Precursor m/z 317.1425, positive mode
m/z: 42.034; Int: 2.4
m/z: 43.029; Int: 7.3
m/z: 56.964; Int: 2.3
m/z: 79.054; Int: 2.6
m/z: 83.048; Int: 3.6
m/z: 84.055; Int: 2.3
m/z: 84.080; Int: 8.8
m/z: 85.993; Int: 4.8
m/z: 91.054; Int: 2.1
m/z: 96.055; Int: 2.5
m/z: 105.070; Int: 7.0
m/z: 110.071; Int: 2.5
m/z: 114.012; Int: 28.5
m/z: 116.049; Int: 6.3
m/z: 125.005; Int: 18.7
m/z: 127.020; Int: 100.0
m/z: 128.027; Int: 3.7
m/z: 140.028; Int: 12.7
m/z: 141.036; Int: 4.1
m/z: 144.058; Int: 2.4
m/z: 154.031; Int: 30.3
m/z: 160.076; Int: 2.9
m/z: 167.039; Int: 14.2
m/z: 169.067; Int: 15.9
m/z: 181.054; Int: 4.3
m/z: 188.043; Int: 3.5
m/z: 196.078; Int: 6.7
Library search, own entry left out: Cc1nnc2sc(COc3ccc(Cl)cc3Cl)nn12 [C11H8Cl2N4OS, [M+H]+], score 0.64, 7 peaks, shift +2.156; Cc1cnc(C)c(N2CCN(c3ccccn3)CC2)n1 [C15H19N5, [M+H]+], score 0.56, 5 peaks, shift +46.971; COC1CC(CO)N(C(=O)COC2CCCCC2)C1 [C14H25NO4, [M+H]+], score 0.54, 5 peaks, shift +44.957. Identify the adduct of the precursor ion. [M+H]+. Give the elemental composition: C16H20N4OS. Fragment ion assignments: 167.039 C6H7N4S+, 154.031 C5H6N4S+, 105.070 C8H9+. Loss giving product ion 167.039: C10H14O. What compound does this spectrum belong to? 3-butyl-6-[(3,4-dimethylphenoxy)methyl][1,2,4]triazolo[3,4-b][1,3,4]thiadiazole. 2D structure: n1nc(CCCC)n2nc(COc3ccc(C)c(C)c3)sc12. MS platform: Orbitrap ID-X. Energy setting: NCE 60%.
